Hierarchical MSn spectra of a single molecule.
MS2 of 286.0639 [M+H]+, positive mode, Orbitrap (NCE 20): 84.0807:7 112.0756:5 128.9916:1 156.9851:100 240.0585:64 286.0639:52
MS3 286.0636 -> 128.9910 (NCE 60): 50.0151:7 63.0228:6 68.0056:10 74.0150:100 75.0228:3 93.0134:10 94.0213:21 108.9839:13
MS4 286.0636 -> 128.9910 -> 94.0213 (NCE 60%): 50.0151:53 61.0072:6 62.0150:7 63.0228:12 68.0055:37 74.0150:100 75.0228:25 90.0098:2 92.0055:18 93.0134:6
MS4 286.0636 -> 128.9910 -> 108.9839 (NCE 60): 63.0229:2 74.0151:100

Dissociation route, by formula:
C13H14ClFNO3+ -(C7H11NO3)-> C6H3ClF+ -(Cl)-> C6H3F+
C13H14ClFNO3+ -(C7H11NO3)-> C6H3ClF+ -(FH)-> C6H2Cl+
FORMULA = C13H13ClFNO3
NAME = 1-(4-chloro-2-fluorobenzoyl)-3-methylpyrrolidine-3-carboxylic acid
SMILES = CC1(C(=O)O)CCN(C(=O)c2ccc(Cl)cc2F)C1
